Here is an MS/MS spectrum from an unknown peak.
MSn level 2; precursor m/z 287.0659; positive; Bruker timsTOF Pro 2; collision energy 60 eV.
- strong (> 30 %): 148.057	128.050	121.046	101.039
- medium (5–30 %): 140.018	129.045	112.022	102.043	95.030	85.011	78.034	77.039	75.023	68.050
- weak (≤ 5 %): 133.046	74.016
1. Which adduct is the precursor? [M+H]+
2. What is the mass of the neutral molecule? 286.0576
3. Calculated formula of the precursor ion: C15H12FN2OS+
4. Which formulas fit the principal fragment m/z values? 121.046 C8H6F+; 95.030 C6H4F+; 77.039 C6H5+; 75.023 C6H3+; 74.016 C6H2+
5. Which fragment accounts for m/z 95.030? C6H4F+
6. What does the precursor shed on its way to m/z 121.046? C7H6N2OS
7. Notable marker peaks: 77.039 = phenyl
8. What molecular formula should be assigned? C15H11FN2OS
9. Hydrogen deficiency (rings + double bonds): 11
10. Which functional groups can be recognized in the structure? benzene ring, thiophene, pyrimidine, aryl fluoride
11. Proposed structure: Cc1csc2[nH]c(C=Cc3cccc(F)c3)nc(=O)c12
